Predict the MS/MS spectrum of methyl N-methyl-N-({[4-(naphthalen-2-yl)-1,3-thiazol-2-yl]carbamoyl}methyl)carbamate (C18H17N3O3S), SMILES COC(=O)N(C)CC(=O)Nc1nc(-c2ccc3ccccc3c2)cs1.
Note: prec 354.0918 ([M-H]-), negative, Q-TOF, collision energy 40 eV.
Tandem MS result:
big peaks (over 30%):
170.057, 225.050 [C13H9N2S-], 183.027, 224.041, 138.031, 294.073 [C16H12N3OS-], 307.041, 110.037
mid-size peaks (5 to 30%):
289.087, 253.045 [C14H9N2OS-], 210.038 [C13H8NS-], 141.012 [C5H5N2OS-]
CCS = 192.6
